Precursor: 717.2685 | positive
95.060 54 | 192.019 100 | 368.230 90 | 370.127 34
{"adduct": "[2M+Na]+", "formula": "C18H22ClN3O2", "groups": "amide, alcohol, benzene ring, pyrazole, aryl chloride", "smiles": "Cc1ccc(C(=O)NC(c2cnn(C)c2)C2(CO)CCC2)c(Cl)c1", "instrument": "Bruker timsTOF Pro 2", "collision_energy": "60 eV", "ccs": "271.8"}
